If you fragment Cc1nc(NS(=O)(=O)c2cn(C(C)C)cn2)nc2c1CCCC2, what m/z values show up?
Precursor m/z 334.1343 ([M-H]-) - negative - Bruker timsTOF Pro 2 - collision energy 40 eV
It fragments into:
strong (>30%): 109.078 292.088 334.135
medium (5-30%): 67.030 146.072 212.093 213.045
weak (<5%): 77.965 94.053 132.056
